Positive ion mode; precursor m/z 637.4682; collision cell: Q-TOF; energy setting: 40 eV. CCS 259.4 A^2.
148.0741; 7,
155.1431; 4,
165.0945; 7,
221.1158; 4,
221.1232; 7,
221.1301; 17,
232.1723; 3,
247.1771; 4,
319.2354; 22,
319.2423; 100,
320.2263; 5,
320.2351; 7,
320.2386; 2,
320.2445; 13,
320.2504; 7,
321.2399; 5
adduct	[2M+H]+
neutral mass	318.2307
formula	C19H30N2O2
fragments	221.1301 C12H17N2O2+, 155.1431 C10H19O+, 148.0741 C9H10NO+
smiles	CCC(CC)C1CC(NCc2ccc(C(=O)NC)cc2)CCO1
